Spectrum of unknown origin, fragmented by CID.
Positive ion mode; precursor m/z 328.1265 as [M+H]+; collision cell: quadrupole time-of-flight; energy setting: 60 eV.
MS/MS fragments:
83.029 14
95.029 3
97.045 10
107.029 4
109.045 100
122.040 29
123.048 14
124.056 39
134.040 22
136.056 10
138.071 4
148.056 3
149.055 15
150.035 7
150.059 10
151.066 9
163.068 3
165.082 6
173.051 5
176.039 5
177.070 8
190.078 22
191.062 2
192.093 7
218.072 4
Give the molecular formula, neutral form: C18H15F2N3O. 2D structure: Cn1cnc(-c2ccc(F)cc2)c1NC(=O)Cc1cccc(F)c1.
